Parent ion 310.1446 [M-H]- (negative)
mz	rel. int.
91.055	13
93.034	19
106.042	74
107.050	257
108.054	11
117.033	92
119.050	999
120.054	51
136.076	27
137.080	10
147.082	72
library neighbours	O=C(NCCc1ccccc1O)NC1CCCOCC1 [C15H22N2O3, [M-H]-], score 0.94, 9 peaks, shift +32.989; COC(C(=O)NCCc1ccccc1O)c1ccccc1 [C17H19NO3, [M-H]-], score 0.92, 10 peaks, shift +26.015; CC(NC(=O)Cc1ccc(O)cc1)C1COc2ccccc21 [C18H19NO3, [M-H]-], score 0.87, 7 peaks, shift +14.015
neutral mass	311.1521
candidate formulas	C19H21NO3 (-0.9 ppm), C17H20F3NO (+7.0 ppm), C15H17N7O (+7.8 ppm), C17H18FN5 (-8.8 ppm); 30 CHNOPSFCl formulas within 10 ppm
formula	C19H21NO3
groups	amide, phenol, benzene ring
smiles	CC1(C(=O)NCCc2ccccc2O)CCOc2ccccc21
instrument	Bruker timsTOF Pro 2
collision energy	60 eV
ccs	174.3
